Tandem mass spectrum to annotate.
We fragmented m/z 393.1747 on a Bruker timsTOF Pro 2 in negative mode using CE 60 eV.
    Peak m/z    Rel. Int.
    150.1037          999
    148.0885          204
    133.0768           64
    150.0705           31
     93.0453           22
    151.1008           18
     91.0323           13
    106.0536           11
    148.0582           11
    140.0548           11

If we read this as [M+HCOO]-, the neutral should be 393.1747 - 44.9982 = 348.1765 Da.
Mass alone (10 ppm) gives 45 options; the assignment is C18H22F2N4O, error +0.9 ppm, RDBE 9.
Fragment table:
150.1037 C8H12N3-, loss of C11H11F2NO3
150.0705 C9H9FN-, loss of C10H14FN3O3
148.0885 C8H10N3-, loss of C11H13F2NO3
133.0768 C8H9N2-, loss of C11H14F2N2O3
Portions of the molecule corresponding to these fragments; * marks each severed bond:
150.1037 *N1CCC(c2ccn[nH]2)CC1
148.0885 *N1CCC(c2ccn[nH]2)CC1
133.0768 *CCC(CC*)c1ccn[nH]1
Everything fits C(=O)(NCC(C)c1ccc(F)cc1F)N1CCC(c2ccn[nH]2)CC1, a C18H22F2N4O molecule.
